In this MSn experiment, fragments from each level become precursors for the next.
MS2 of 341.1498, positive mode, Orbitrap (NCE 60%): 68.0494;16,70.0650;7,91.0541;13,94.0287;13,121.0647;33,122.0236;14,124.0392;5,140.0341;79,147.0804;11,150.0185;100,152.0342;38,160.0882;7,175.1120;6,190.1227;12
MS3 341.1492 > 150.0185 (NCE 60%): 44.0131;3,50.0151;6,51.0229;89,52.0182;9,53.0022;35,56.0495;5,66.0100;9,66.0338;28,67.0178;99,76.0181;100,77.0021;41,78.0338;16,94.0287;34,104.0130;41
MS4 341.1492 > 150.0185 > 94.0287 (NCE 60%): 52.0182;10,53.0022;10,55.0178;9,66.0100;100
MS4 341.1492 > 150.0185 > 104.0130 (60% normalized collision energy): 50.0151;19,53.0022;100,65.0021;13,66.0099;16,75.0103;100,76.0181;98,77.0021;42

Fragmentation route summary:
C19H21N2O4+ -(C12H17NO)-> C7H4NO3+ -(C2O2)-> C5H4NO+
C19H21N2O4+ -(C12H17NO)-> C7H4NO3+ -(CH2O2)-> C6H2NO+
adduct: [M+H]+
formula: C19H20N2O4
smiles: COc1cccc(CC2CCCN2C(=O)c2cncc(C(=O)O)c2)c1
